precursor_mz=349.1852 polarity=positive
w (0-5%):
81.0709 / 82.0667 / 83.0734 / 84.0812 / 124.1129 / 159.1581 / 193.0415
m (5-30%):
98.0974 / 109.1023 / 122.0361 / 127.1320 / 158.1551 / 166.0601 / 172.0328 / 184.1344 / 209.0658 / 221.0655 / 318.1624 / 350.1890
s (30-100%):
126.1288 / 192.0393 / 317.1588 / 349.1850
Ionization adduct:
[M+H]+
Possible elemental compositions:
C15H23F3N4O2 (+1.8 ppm), C10H24ClF3N8 (+4.2 ppm), C10H26F2N6O3S (+6.9 ppm), C17H26F2O5 (+8.9 ppm), C18H20N8 (-9.1 ppm); 43 CHNOPSFCl formulas within 10 ppm
Which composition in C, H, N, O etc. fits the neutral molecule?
C15H23F3N4O2
Resolved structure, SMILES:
CCCC1(COC)CCCN1C(=O)Nc1ccn(CC(F)(F)F)n1
Any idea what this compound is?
2-(methoxymethyl)-2-propyl-N-[1-(2,2,2-trifluoroethyl)-1H-pyrazol-3-yl]pyrrolidine-1-carboxamide
MS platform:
Bruker timsTOF Pro 2
Which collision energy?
stepped 20/40/60 eV
Collision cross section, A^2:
176.2
